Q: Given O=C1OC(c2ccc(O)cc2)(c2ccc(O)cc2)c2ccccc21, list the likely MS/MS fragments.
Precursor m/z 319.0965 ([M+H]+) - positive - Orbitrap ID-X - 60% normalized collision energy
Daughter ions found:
141.070 (100), 197.060 (54), 105.034 (53), 225.055 (37), 169.065 (34), 151.054 (18), 115.054 (17), 152.062 (17), 95.049 (17), 153.070 (11), 121.028 (9), 77.039 (4), 179.049 (3), 168.057 (3), 183.044 (3), 119.013 (3), 255.081 (2)
